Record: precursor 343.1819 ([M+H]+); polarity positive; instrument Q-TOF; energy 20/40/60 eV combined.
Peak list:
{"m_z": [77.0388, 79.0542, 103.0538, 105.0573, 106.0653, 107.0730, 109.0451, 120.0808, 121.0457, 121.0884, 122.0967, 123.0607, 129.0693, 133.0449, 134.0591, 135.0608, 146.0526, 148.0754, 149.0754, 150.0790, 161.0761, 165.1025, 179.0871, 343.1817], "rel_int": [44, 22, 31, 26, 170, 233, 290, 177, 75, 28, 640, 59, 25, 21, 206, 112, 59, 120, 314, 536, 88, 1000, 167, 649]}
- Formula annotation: C20H23FN2O2
- What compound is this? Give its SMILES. CN(C)c1cccc(C(=O)NC2(c3cccc(F)c3)CCOCC2)c1
